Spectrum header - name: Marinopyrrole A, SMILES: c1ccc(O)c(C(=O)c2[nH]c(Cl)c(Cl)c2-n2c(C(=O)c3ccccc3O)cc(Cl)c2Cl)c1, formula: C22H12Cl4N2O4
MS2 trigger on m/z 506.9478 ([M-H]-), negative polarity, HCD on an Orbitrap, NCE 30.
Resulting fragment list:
253.9775/2,
266.9049/5,
307.9433/3,
350.9486/100,
386.9256/30,
470.9700/17,
506.9466/24
